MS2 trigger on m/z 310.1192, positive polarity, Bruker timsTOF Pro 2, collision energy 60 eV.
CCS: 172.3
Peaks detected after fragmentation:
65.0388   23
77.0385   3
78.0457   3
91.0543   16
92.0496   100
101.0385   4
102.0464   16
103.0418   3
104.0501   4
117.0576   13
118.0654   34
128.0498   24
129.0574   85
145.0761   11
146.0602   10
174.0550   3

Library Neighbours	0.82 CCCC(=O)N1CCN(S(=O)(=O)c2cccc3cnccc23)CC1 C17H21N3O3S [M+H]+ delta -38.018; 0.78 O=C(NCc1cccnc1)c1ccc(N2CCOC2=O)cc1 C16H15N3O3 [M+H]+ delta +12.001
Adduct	[M+H]+
Formula	C17H15N3O3
Smiles	Cc1cccc(C(=O)Nc2ccc3c(ccn3CC(=O)O)c2)n1
